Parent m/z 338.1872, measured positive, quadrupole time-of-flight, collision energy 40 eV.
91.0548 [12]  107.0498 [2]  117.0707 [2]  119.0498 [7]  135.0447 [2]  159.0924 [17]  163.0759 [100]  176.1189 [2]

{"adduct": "[M+H]+", "candidate_formulas": "C13H23N9S (+0.6 ppm), C17H24FN3O3 (-0.7 ppm), C20H23N3O2 (+2.7 ppm), C13H28FN5S2 (+8.6 ppm); 30 CHNOPSFCl formulas within 10 ppm", "formula": "C20H23N3O2", "fragments": "163.0759 C10H11O2+; 159.0924 C10H11N2+; 91.0548 C7H7+", "diagnostic_ions": "91.0548 = benzyl/tropylium", "rdbe": "11", "groups": "secondary amine, benzene ring, imidazole", "smiles": "c1cccc2nc(CNC(C)c3ccc4c(c3)OCCO4)n(CC)c12", "name": "[1-(2,3-dihydro-1,4-benzodioxin-6-yl)ethyl][(1-ethyl-1H-1,3-benzodiazol-2-yl)methyl]amine"}
